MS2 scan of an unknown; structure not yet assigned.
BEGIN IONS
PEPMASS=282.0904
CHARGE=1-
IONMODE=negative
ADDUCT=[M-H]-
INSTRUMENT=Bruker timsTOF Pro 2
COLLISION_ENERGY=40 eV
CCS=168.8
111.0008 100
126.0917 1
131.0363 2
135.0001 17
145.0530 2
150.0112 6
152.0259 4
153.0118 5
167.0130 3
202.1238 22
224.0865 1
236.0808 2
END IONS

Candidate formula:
C14H18ClNO3
Connectivity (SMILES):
c1cc(Cl)ccc1C(=O)N(CC(=O)O)CC(C)(C)C
